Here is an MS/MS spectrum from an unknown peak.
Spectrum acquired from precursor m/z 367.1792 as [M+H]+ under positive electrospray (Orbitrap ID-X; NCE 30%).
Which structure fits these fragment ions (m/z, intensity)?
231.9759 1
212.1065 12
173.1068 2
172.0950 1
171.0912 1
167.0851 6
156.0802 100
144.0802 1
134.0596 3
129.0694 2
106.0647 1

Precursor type [M+H]+; M(neutral) = 367.1792 - 1.0073 = 366.1719 Da.
There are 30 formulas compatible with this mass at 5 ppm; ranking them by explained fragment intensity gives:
C17H26N4O3S -1.7 ppm, 100%
C17H23FN4O4 +4.3 ppm, 100%
C25H22N2O -3.5 ppm, 99%
Fragment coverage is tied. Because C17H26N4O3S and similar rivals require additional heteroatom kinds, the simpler C25H22N2O is chosen (-3.5 ppm; RDBE 16).
Taking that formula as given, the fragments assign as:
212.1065 C14H14NO+, loss of C11H9N
167.0851 C13H11+, loss of C12H12N2O
156.0802 C11H10N+, loss of C14H13NO
134.0596 C8H8NO+, loss of C17H15N
Give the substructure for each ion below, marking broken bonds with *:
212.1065 *N(*)C(=O)C(c1ccccc1)c1ccccc1
167.0851 *C(c1ccccc1)c1ccccc1
156.0802 *CCc1[nH]c2ccccc2c1C*
Our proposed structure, O=C(C(c1ccccc1)c1ccccc1)N1CCc2[nH]c3ccccc3c2C1, matches the formula C25H22N2O.
